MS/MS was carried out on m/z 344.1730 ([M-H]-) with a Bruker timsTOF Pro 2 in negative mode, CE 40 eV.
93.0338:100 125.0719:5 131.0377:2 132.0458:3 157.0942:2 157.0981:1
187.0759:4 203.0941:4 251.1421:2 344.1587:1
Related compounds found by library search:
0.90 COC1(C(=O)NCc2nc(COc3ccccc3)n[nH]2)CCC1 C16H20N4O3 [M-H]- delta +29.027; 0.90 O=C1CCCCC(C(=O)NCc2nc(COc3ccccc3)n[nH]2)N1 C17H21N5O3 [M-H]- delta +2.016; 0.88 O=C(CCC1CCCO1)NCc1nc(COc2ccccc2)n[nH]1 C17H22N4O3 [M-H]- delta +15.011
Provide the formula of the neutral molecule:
C17H23N5O3
Note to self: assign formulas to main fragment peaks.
203.0941 C10H11N4O-, 125.0719 C6H9N2O-, 93.0338 C6H5O-
Identify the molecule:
(2S,4S)-4-methoxy-1-methyl-N-{[3-(phenoxymethyl)-1H-1,2,4-triazol-5-yl]methyl}pyrrolidine-2-carboxamide
Deduced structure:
COC1CC(C(=O)NCc2nc(COc3ccccc3)n[nH]2)N(C)C1
